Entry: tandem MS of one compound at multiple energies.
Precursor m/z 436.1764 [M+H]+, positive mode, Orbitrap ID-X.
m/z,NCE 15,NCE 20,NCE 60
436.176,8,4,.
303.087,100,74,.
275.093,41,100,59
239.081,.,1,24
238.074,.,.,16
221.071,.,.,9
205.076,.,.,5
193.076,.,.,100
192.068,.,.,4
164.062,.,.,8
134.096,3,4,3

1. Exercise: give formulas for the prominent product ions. 303.087 C17H11N4O2+; 275.093 C16H11N4O+
2. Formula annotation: C26H21N5O2
3. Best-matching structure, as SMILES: O=C(Cn1ncn2nc(-c3cccc4ccccc34)cc2c1=O)N1CCCc2ccccc21
